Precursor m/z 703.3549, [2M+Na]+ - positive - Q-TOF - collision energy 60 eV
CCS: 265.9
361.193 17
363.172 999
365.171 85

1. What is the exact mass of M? 340.1821
2. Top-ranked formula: C17H28N2O3S
3. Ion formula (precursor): C34H56N4NaO6S2+
